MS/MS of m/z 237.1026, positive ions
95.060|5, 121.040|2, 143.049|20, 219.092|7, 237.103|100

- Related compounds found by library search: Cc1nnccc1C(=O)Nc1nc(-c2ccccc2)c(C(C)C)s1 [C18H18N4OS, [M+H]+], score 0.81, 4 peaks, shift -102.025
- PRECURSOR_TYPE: [M+H]+
- Possible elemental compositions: C15H12N2O (+1.5 ppm), C7H13F5N2O (+2.2 ppm), C12H13FN2O2 (-3.3 ppm), C7H16N4O3S (+4.3 ppm); 5 CHNOPSFCl formulas within 5 ppm
- Based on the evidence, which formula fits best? C15H12N2O
- Class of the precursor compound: Imidazopyridines / Imidazopyridinones
- What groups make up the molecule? benzene ring
- Inferred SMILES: O=C1N=C2C=CC=CN2C12Cc1ccccc1C2
- Instrument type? Orbitrap ID-X
- Energy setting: NCE 20
